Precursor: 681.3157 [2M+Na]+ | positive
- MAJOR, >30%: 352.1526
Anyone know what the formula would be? C19H23NO4. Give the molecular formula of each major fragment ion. 352.1526 C19H23NNaO4+. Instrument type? Bruker timsTOF Pro 2. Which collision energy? 40 eV. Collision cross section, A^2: 256.4.
